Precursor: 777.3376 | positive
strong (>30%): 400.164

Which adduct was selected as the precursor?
[2M+Na]+
Give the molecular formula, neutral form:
C22H23N3O3
MS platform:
Bruker timsTOF Pro 2
Collision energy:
20 eV
Collision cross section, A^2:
272.6
